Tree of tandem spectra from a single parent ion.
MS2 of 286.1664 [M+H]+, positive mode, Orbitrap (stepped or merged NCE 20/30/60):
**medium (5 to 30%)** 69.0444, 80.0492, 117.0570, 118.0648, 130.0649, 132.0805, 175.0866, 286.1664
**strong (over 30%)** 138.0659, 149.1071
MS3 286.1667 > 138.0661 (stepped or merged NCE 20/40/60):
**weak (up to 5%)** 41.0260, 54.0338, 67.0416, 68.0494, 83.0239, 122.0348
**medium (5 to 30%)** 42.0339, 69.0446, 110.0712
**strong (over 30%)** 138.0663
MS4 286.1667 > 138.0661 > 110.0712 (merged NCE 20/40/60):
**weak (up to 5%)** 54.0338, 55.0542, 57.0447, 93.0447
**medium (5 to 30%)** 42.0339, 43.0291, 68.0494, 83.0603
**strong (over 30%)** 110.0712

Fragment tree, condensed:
C15H20N5O+ -(C9H12N2)-> C6H8N3O+ -(CO)-> C5H8N3+
Formula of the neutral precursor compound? C15H19N5O
Structural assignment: Cc1cc(NC(=O)N2CCCC2c2cccnc2)n(C)n1
